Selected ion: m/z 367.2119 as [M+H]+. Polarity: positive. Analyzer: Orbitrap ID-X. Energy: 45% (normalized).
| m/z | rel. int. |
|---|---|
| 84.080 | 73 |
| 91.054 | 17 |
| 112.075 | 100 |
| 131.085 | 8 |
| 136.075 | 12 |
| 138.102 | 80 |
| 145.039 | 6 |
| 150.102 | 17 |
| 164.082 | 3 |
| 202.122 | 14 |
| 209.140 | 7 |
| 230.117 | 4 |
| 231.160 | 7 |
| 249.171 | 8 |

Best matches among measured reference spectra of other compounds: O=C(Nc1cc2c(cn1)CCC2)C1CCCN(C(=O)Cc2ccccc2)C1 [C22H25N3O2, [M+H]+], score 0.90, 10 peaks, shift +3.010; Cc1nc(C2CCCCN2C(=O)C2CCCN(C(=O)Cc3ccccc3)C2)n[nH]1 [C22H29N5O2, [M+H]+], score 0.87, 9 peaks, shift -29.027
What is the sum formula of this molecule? C21H26N4O2
Which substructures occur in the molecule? amide; benzene ring; piperidine; pyrazole
Candidate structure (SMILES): Cn1nc2c(c1NC(=O)C1CCCN(C(=O)Cc3ccccc3)C1)CCC2
